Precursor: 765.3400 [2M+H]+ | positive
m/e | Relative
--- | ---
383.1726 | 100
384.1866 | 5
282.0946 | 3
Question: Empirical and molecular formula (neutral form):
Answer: C19H27ClN2O4
Question: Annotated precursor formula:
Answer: C38H55Cl2N4O8+
Question: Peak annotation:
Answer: 383.1726 C19H28ClN2O4+
Question: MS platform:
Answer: Bruker timsTOF Pro 2
Question: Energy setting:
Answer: 20 eV
Question: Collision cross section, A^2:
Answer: 275.2
